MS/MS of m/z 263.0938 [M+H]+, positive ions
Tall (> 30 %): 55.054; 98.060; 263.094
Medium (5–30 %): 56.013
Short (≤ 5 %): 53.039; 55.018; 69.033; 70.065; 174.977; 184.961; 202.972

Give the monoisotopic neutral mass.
262.0866
Formula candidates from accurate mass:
C12H11FN4O2 (-0.3 ppm), C13H15N2O2P (-2.3 ppm), C11H18O5S (-3.7 ppm), C7H11F5N4O (+4.7 ppm); 14 CHNOPSFCl formulas within 5 ppm
What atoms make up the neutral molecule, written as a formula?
C12H11FN4O2
Top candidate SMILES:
O=C(c1nnc(-c2ccc(F)cn2)o1)N1CCCC1
Instrument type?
Orbitrap ID-X
CE:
stepped or merged NCE 20/30/60
